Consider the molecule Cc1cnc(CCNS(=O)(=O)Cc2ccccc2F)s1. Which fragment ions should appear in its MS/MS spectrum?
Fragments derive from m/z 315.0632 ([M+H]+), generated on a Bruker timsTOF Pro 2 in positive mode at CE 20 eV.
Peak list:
109.046 [100]
114.038 [40]
138.072 [8]
141.049 [2]
189.016 [6]
222.075 [35]
251.102 [21]
315.063 [97]
CCS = 165.7
